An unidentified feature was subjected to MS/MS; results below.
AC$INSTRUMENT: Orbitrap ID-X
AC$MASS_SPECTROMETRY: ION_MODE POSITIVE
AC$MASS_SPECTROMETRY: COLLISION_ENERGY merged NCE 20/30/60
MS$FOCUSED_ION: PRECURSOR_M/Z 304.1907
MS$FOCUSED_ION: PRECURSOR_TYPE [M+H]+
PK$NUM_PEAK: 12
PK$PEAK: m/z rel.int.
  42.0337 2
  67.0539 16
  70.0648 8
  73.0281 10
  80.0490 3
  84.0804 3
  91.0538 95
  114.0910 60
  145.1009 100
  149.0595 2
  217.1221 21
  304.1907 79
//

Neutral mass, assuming [M+H]+: 304.1907 - 1.0073 = 303.1834 Da.
There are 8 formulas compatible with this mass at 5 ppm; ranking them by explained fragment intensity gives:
C18H25NO3 -0.1 ppm, 100%
C12H26N5O2P +3.3 ppm, 68%
C11H25N7OS -2.3 ppm, 65%
The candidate C18H25NO3 wins on explained fragment intensity; error -0.1 ppm, RDBE 7.
My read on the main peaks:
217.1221 C14H17O2+, loss of morpholine (C4H9NO)
145.1009 C11H13+, loss of C7H13NO3
114.0910 C6H12NO+, loss of C12H14O2
91.0538 C7H7+, loss of C11H19NO3
73.0281 C3H5O2+, loss of C15H21NO
70.0648 C4H8N+, loss of C14H18O3
67.0539 C5H7+, loss of C13H19NO3
Pieces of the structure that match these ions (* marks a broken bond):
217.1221 *CCOC(=O)C1(c2ccccc2)CCCC1
145.1009 *C1(c2ccccc2)CCCC1
114.0910 *CCN1CCOCC1
73.0281 *CCOC(*)=O
Everything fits O=C(OCCN1CCOCC1)C1(c2ccccc2)CCCC1, a C18H25NO3 molecule.
